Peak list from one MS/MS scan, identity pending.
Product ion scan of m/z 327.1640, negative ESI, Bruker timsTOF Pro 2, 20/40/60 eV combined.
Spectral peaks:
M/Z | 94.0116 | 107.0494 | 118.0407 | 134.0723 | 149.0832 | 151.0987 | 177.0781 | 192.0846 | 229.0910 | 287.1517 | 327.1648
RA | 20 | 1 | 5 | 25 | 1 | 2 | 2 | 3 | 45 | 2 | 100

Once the [M-H]- adduct is accounted for, M = 327.1640 + 1.0073 = 328.1713 Da.
Of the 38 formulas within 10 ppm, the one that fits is C15H22F2N4O2 (+0.6 ppm, RDBE 6).
Here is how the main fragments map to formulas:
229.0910 C9H11F2N4O-, loss of C6H10O
192.0846 C8H12F2NO2-, loss of C7H9N3
134.0723 C7H8N3-, loss of C8H13F2NO2
118.0407 C6H4N3-, loss of C9H17F2NO2
94.0116 C2H2F2NO-, loss of C13H19N3O
Observed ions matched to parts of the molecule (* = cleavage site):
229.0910 *C(F)(F)C(=O)N1CCCCC1c1nc[nH]n1
192.0846 *N(*)C(=O)C(F)(F)C1(O)CCCCC1
134.0723 *CCCCC(*)c1nc[nH]n1
Taken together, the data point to OC1(C(F)(F)C(=O)N2CCCCC2c2nc[nH]n2)CCCCC1 (C15H22F2N4O2).
